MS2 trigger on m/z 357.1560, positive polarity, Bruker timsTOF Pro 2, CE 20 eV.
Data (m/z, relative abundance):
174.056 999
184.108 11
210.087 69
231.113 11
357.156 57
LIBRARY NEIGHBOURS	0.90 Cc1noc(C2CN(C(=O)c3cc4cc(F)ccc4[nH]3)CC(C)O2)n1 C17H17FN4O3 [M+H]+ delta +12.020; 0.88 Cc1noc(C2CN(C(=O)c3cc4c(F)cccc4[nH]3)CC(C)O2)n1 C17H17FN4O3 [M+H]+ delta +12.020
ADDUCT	[M+H]+
NEUTRAL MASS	356.1485
CANDIDATE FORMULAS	C10H22ClFN8O3 (-0.1 ppm), C18H20N4O4 (+0.8 ppm), C14H25FO9 (+1.3 ppm), C12H29N4O2PS2 (+5.0 ppm), C15H30ClO5P (-9.0 ppm); 70 CHNOPSFCl formulas within 10 ppm
FORMULA	C18H20N4O4
FRAGMENTS	210.087 C9H12N3O3+, 174.056 C10H8NO2+
SMILES	COc1ccc2[nH]c(C(=O)N3CC(C)OC(c4nc(C)no4)C3)cc2c1
NAME	5-methoxy-2-[(2R,6R)-2-methyl-6-(3-methyl-1,2,4-oxadiazol-5-yl)morpholine-4-carbonyl]-1H-indole
